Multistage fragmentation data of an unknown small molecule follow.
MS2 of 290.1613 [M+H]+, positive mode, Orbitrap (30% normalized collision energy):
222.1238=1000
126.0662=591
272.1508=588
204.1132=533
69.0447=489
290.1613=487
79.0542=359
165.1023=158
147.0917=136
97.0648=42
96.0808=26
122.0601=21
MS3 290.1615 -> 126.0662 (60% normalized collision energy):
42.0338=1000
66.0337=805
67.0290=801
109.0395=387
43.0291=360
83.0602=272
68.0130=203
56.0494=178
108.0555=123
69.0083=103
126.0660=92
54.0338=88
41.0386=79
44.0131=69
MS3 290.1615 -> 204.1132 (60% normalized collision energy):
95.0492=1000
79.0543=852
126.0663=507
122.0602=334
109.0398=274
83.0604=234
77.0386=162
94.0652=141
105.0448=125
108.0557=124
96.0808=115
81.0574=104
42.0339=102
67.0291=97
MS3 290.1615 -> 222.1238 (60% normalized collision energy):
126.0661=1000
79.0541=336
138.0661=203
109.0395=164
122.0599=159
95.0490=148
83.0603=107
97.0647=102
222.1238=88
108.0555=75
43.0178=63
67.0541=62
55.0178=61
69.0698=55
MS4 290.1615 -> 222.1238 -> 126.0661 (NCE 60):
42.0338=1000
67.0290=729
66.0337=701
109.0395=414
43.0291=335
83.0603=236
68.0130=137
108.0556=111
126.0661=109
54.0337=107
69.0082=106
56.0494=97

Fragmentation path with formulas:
C14H20N5O2+ -(C9H12N2O)-> C5H8N3O+
C14H20N5O2+ -(C3H6N2O)-> C11H14N3O+
C14H20N5O2+ -(C3H4N2)-> C11H16N3O2+ -(C6H8O)-> C5H8N3O+
Q: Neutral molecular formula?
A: C14H19N5O2
Q: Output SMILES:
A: Cc1cc(=O)[nH]c(NC2CC(Cn3cccn3)CC2O)n1
